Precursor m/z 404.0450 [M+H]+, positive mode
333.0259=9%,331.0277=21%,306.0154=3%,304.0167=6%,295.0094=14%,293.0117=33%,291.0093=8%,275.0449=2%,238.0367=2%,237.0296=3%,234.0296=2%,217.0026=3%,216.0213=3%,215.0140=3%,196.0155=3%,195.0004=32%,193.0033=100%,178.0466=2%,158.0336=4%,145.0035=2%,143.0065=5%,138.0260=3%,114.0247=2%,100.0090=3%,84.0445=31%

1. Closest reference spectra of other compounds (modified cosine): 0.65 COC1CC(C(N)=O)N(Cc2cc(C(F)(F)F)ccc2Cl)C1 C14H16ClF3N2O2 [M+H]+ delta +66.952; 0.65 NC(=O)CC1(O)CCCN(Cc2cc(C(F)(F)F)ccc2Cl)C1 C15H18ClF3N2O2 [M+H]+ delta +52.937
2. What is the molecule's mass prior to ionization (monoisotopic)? 403.0369
3. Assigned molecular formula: C16H13ClF3N3O2S
4. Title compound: N-(5-{[2-chloro-5-(trifluoromethyl)phenyl]methyl}-1,3-thiazol-2-yl)-5-oxopyrrolidine-2-carboxamide
5. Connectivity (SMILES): C(=O)(Nc1ncc(Cc2cc(C(F)(F)F)ccc2Cl)s1)C1CCC(=O)N1
6. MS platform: Bruker timsTOF Pro 2
7. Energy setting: 60 eV
8. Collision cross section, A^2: 194.3
